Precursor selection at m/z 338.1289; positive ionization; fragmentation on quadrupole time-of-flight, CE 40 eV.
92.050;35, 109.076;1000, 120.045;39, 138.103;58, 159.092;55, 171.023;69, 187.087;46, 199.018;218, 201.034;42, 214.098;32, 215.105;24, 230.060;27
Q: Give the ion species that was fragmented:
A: [M+H]+
Q: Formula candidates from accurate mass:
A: C9H22F3N5OS2 (-0.5 ppm), C14H19N5O3S (+2.3 ppm), C11H17F2N5O5 (+5.5 ppm); 63 CHNOPSFCl formulas within 10 ppm
Q: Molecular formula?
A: C14H19N5O3S
Q: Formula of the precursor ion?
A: C14H20N5O3S+
Q: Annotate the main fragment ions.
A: 201.034 C7H9N2O3S+; 199.018 C7H7N2O3S+; 138.103 C7H12N3+; 120.045 C7H6NO+; 109.076 C6H9N2+
Q: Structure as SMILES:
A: Cc1ncc(S(N)(=O)=O)cc1C(=O)N(C)Cc1cnn(C)c1C
